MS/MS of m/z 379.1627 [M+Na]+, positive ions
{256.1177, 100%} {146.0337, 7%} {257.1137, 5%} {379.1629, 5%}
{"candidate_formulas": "C20H24N2O4 (-0.4 ppm), C20H30ClFS (-1.7 ppm), C16H31F2O2PS (-4.4 ppm), C20H27ClF2O (+4.6 ppm), C18H29O5P (-5.0 ppm); 60 CHNOPSFCl formulas within 10 ppm", "formula": "C20H24N2O4", "smiles": "COc1ccccc1OCc1ccc(C(=O)N2CC3CCN(C)C3C2)o1", "name": "rac-(3aR,6aR)-5-{5-[(2-methoxyphenoxy)methyl]furan-2-carbonyl}-1-methyl-octahydropyrrolo[3,4-b]pyrrole", "instrument": "Bruker timsTOF Pro 2", "collision_energy": "40 eV", "ccs": "192.5"}
